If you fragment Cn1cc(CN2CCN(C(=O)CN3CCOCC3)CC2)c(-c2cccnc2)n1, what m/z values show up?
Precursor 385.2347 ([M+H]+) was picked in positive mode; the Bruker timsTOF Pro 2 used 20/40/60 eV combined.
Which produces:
98.0604 (26), 100.0761 (148), 105.0451 (53), 118.0651 (20), 131.0608 (129), 142.0534 (22), 143.0608 (121), 145.0765 (76), 155.0605 (34), 156.0645 (23), 157.0642 (62), 172.0876 (999), 212.1397 (73), 385.2357 (387)
CCS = 186.7
